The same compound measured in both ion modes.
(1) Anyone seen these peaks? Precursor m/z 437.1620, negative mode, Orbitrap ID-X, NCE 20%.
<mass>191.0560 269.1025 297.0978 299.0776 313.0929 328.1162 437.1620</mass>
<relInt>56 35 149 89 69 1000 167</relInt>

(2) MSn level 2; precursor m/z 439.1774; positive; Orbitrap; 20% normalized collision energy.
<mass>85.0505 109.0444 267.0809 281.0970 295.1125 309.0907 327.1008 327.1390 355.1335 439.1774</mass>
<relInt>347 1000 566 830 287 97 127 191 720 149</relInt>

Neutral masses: 438.1693 from 437.1620 as [M-H]-; 438.1701 from 439.1774 as [M+H]+.
{"formula": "C23H23FN4O4", "fragments": "from the [M-H]- precursor, 313.0929 C15H13N4O4-, 299.0776 C14H11N4O4-, 297.0978 C15H13N4O3-, 269.1025 C14H13N4O2-, 191.0560 C8H7N4O2-", "smiles": "CCOc1cc(C2C(C(=O)OC)=C(C)Nc3ncnn32)ccc1OCc1ccccc1F"}
